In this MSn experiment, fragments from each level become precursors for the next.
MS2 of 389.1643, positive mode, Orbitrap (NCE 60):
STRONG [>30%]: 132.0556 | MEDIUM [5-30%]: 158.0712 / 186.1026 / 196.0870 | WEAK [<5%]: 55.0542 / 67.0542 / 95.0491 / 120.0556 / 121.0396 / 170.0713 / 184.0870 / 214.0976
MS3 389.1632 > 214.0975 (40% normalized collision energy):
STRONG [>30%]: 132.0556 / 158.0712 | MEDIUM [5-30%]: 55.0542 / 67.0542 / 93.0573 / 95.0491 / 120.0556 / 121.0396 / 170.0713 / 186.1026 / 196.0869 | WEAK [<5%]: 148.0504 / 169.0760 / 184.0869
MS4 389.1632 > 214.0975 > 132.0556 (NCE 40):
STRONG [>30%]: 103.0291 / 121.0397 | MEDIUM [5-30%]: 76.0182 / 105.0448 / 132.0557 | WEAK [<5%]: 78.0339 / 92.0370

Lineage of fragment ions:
C19H25N4O3S+ -(C7H13NO2S)-> C12H12N3O+ -(C5H6O)-> C7H6N3+
Adduct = [M+H]+
Formula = C19H24N4O3S
Smiles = N#Cc1ccc(N2CCC(C(=O)N(C3CC3)C3CCS(=O)(=O)C3)CC2)nc1
